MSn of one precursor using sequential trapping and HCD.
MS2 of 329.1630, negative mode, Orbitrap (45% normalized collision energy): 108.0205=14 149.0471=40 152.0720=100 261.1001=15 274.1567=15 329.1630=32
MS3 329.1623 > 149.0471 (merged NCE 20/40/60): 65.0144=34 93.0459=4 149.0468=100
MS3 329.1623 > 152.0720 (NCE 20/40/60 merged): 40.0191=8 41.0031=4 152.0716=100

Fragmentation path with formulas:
C17H21N4O3- -(C11H16O2)-> C6H5N4O-
C17H21N4O3- -(C9H11N3O)-> C8H10NO2-
adduct: [M-H]-
formula: C17H22N4O3
smiles: CC(C1CC1)n1nccc1NC(=O)c1coc(C2CCOCC2)n1
name: N-[1-(1-cyclopropylethyl)-1H-pyrazol-5-yl]-2-(oxan-4-yl)-1,3-oxazole-4-carboxamide
